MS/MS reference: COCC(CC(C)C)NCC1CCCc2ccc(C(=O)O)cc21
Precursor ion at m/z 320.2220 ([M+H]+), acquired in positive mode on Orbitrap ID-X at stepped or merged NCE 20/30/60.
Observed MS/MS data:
Peak | MZ | Relative intensity
1 | 55.054 | 0.41
2 | 83.085 | 0.26
3 | 91.054 | 0.28
4 | 105.069 | 0.20
5 | 115.054 | 0.07
6 | 117.070 | 0.59
7 | 128.062 | 0.07
8 | 129.069 | 0.05
9 | 130.077 | 0.16
10 | 143.085 | 0.12
11 | 145.101 | 0.73
12 | 171.080 | 0.08
13 | 189.091 | 0.88
14 | 218.117 | 0.07
15 | 288.196 | 0.11
16 | 320.222 | 1.00
